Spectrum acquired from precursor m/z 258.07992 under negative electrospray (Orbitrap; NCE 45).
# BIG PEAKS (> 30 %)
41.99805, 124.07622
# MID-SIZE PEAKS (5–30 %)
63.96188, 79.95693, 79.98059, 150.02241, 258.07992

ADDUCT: [M-H]-
FORMULA: C11H17NO4S
SMILES: O=C(NS(=O)(=O)C1CCOC1)C1CC1C1CC1
